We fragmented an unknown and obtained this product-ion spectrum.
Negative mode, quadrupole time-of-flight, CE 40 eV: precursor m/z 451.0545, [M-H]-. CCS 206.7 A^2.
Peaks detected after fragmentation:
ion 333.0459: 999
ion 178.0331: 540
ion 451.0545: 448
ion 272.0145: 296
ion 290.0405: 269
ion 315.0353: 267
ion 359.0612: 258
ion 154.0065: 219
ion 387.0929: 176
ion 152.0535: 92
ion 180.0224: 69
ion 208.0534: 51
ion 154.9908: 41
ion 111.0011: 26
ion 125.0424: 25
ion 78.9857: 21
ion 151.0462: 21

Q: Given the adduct [M-H]-, what is the neutral mass? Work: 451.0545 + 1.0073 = 452.0618 Da.
Accurate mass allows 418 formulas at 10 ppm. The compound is C20H21ClN2O4S2 (-3.0 ppm, 11 rings plus double bonds).
Product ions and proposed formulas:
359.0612 C18H16ClN2O2S-, loss of C2H4O2S
333.0459 C16H14ClN2O2S-, loss of C4H6O2S
315.0353 C16H12ClN2OS-, loss of C4H8O3S
290.0405 C15H13ClNOS-, loss of C5H7NO3S
178.0331 C9H8NOS-, loss of C11H12ClNO3S
Explained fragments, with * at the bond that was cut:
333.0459 *NC(=O)c1c(NC(=O)c2ccc(Cl)cc2)sc2c1CCCC2
290.0405 *c1c(NC(=O)c2ccc(Cl)cc2)sc2c1CCCC2
The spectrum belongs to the C20H21ClN2O4S2 compound O=C(Nc1sc2c(c1C(=O)NC1CCS(=O)(=O)C1)CCCC2)c1ccc(Cl)cc1.
